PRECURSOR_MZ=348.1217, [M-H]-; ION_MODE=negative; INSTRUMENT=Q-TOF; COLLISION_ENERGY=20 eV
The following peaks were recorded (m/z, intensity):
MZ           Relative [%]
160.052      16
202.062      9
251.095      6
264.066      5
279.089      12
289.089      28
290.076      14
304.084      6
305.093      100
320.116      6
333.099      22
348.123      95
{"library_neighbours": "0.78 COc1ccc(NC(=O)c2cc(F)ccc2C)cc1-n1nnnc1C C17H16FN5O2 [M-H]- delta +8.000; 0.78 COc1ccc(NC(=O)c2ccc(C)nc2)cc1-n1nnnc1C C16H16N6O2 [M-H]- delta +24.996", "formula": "C17H15N7O2", "fragments": "333.099 C16H11N7O2-, 160.052 C8H6N3O-", "smiles": "COc1ccc(NC(=O)c2ccc3nccn3c2)cc1-n1nnnc1C"}
